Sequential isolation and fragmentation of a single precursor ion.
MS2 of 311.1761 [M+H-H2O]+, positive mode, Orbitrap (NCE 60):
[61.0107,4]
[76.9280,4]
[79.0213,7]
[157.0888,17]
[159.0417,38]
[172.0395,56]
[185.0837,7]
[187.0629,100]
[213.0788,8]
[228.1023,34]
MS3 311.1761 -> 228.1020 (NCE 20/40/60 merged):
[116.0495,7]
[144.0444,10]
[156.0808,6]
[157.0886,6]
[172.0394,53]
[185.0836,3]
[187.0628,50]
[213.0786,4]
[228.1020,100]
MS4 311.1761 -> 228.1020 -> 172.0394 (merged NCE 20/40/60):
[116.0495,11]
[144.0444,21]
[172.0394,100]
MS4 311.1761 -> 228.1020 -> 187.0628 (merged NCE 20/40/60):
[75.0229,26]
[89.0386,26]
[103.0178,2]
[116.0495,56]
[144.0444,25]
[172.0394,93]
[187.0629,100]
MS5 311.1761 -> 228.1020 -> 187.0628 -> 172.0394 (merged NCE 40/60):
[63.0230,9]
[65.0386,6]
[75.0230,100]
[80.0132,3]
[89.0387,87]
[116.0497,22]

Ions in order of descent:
C19H23N2O2+ -(C5H9N)-> C14H14NO2+ -(C4H8)-> C10H6NO2+
C19H23N2O2+ -(C5H9N)-> C14H14NO2+ -(C3H5)-> C11H9NO2+ -(CH3)-> C10H6NO2+
Formula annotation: C19H24N2O3
Report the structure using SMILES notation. COc1ccc2c(c1)c(C(=O)NCC(O)C1CC1)c(C)n2C1CC1
